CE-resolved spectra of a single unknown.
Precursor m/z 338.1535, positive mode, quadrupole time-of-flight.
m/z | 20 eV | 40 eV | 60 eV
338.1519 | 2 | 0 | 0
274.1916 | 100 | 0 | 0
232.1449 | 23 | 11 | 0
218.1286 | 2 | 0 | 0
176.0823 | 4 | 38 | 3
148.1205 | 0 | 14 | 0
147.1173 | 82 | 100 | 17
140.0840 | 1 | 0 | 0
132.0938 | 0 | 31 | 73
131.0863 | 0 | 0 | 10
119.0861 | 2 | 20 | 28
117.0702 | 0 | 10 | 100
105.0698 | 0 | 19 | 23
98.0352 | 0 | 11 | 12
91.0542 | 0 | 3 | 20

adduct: [M+H]+
fragments: 147.1173 C11H15+; 132.0938 C10H12+; 131.0863 C10H11+; 119.0861 C9H11+; 117.0702 C9H9+; 98.0352 C3H4N3O+; 91.0542 C7H7+
formula: C16H23N3O3S
smiles: CCCn1c(O)nnc1S(=O)(=O)Cc1ccc(C(C)(C)C)cc1
